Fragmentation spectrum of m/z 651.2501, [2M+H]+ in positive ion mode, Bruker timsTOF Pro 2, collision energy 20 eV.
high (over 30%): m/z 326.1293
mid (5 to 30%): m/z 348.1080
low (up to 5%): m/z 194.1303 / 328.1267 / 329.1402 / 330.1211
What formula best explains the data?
C13H19N5O3S
Assigned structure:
CCn1cc(C2OCCCC2NS(=O)(=O)c2ncc[nH]2)cn1
Name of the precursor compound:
rac-N-[(2R,3S)-2-(1-ethyl-1H-pyrazol-4-yl)oxan-3-yl]-1H-imidazole-2-sulfonamide
